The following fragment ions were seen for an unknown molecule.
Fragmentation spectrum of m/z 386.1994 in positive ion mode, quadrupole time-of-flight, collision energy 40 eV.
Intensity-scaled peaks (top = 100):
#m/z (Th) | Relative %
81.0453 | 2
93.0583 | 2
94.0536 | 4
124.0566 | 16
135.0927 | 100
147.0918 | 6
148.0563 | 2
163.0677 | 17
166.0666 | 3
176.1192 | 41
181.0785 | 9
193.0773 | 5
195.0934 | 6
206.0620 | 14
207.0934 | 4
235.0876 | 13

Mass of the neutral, [M+H]+ basis: 386.1994 - 1.0073 = 385.1921 Da
Formula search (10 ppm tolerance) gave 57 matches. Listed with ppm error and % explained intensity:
C17H25F2N5O3 -1.1 ppm, 100%
C20H24FN5O2 +1.9 ppm, 100%
C18H29FN3O3P -2.4 ppm, 100%
C15H25ClFN9 +4.1 ppm, 100%
C17H28FN5O2S -6.9 ppm, 100%
Fragments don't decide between C20H24FN5O2 and C17H25F2N5O3 here. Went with C20H24FN5O2 (+1.9 ppm, RDBE 11).
Explained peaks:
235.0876 C12H12FN2O2+, loss of C8H13N3
207.0934 C11H12FN2O+, loss of C9H13N3O
206.0620 C11H9FNO2+, loss of C9H16N4
195.0934 C10H12FN2O+, loss of C10H13N3O
193.0773 C10H10FN2O+, loss of C10H15N3O
181.0785 C9H10FN2O+, loss of C11H15N3O
163.0677 C9H8FN2+, loss of C11H17N3O2
147.0918 C9H11N2+, loss of C11H14FN3O2
124.0566 C7H7FN+, loss of C13H18N4O2
Assign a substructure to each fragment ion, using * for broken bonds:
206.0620 *CC(=O)N(CCC(*)=O)c1ccc(F)cc1
181.0785 *N(CCC(N)=O)c1ccc(F)cc1
147.0918 *CCc1c(C*)ncn1C1CC1
124.0566 *CN(*)c1ccc(F)cc1
Match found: C20H24FN5O2 / c12ncn(C3CC3)c1CCN(CC(=O)N(CCC(N)=O)c1ccc(F)cc1)C2
